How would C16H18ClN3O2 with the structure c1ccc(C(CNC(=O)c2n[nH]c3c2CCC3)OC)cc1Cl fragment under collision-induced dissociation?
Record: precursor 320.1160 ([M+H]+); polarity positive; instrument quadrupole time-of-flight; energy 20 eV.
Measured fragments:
135.056 | 100
271.064 | 9
288.090 | 68
320.117 | 2
CCS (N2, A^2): 176.3
